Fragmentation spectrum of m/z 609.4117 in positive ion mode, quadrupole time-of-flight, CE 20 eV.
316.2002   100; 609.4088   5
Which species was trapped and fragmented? [2M+Na]+
Determine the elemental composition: C16H27N3O2
Formula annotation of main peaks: 316.2002 C16H27N3NaO2+
